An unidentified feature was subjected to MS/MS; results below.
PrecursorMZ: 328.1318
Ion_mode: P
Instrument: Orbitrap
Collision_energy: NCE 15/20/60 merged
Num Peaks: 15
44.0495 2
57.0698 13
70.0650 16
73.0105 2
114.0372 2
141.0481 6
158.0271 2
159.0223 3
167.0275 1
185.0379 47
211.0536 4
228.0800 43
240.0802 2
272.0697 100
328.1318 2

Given [M+H]+, one obtains M = 328.1318 - 1.0073 = 327.1245 Da.
24 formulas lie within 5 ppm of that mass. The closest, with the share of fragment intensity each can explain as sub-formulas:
C15H14FN7O +0.4 ppm, 93%
C13H23ClFNO5 -1.1 ppm, 97%
C14H21N3O4S -2.3 ppm, 100%
C12H15F2N7O2 -3.1 ppm, 96%
Tie-break: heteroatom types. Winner C14H21N3O4S (-2.3 ppm, RDBE 6); runner-up C13H23ClFNO5 needs more element kinds.
Taking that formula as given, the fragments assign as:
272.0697 C10H14N3O4S+, loss of butene (C4H8)
228.0800 C9H14N3O2S+, loss of C5H8O2 (Boc group as isobutene + CO2)
185.0379 C7H9N2O2S+, loss of C7H13NO2
70.0650 C4H8N+, loss of C10H14N2O4S
57.0698 C4H9+, loss of C10H13N3O4S; butyl cation
Q: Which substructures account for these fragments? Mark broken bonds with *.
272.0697 *OC(=O)N1CCN(c2nc(C)c(C(=O)O)s2)CC1
228.0800 *N1CCN(c2nc(C)c(C(=O)O)s2)CC1
57.0698 *C(C)(C)C
The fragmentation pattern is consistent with Cc1nc(N2CCN(C(=O)OC(C)(C)C)CC2)sc1C(=O)O, formula C14H21N3O4S.
